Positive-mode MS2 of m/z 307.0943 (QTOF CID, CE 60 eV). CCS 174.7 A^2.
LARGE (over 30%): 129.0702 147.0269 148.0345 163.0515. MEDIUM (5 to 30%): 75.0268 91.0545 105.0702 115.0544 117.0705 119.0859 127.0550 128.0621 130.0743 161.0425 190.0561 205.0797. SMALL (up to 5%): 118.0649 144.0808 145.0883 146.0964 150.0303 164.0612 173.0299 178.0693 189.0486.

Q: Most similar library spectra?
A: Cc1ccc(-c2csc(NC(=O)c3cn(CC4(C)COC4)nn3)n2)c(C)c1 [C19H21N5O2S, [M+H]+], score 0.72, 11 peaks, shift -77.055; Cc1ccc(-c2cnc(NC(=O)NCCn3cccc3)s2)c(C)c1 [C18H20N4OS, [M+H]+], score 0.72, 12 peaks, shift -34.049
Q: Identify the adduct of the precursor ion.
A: [M+H]+
Q: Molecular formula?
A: C15H18N2OS2
Q: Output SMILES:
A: c1(-c2ccc(C)cc2)nc(NC(=O)CCSC)sc1C
Q: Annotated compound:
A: N-[5-methyl-4-(4-methylphenyl)-1,3-thiazol-2-yl]-3-(methylsulfanyl)propanamide
